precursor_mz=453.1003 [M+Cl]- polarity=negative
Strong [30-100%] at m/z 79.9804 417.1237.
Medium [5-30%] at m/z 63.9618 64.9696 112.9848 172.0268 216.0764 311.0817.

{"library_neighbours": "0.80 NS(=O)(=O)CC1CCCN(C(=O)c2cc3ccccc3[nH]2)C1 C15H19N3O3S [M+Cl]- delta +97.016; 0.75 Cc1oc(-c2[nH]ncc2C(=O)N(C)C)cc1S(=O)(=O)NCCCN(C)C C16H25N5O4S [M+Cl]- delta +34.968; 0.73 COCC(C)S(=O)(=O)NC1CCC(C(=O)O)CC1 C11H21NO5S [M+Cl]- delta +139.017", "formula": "C19H22N4O5S", "fragments": "417.1237 C19H21N4O5S-; 311.0817 C12H15N4O4S-; 63.9618 O2S-", "smiles": "COc1ccccc1CNS(=O)(=O)c1cc(-c2[nH]ncc2C(=O)N(C)C)oc1C", "name": "5-(4-{[(2-METHOXYPHENYL)METHYL]SULFAMOYL}-5-METHYLFURAN-2-YL)-N,N-DIMETHYL-1H-PYRAZOLE-4-CARBOXAMIDE", "instrument": "Orbitrap ID-X", "collision_energy": "merged NCE 15/20/60"}
